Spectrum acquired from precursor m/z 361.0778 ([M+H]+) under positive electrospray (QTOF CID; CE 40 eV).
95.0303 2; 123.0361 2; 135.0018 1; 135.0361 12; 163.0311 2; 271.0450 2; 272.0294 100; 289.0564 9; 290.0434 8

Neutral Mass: 360.0692
Formula: C16H13FN4O3S
Fragments: 289.0564 C13H10FN4OS+; 272.0294 C13H7FN3OS+
Smiles: O=C(O)CCNC(=O)c1nc(-c2cccs2)n(-c2ccc(F)cc2)n1
